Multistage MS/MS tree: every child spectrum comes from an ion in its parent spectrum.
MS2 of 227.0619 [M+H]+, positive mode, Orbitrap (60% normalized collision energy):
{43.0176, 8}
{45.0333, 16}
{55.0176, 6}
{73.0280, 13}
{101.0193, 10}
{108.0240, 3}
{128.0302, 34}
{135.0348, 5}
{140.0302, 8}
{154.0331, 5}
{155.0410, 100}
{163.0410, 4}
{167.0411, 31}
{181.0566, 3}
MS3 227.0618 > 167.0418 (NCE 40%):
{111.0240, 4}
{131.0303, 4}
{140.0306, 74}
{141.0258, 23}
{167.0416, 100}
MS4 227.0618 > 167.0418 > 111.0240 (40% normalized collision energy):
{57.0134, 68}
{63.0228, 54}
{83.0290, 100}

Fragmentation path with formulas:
C10H9F2N2O2+ -(C2H4O2)-> C8H5F2N2+
- Formula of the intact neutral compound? C10H8F2N2O2
- What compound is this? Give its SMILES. O=C(O)CCn1cnc2cc(F)c(F)cc21
